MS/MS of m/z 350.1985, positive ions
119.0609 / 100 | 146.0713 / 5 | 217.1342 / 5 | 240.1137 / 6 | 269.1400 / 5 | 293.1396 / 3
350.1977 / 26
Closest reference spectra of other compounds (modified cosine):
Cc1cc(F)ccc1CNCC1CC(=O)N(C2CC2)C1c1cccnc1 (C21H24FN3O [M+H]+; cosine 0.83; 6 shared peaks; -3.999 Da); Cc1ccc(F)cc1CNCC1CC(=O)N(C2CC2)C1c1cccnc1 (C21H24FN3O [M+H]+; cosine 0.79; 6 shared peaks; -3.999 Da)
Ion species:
[M+H]+
Empirical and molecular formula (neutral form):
C20H23N5O
Give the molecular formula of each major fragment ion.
269.1400 C15H17N4O+; 240.1137 C14H14N3O+; 217.1342 C13H17N2O+; 146.0713 C8H8N3+; 119.0609 C7H7N2+
SMILES:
c1(CNCC2CC(=O)N(C3CC3)C2c2cccnc2)cc(C#N)n(C)c1
MS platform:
Bruker timsTOF Pro 2
CE:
20 eV
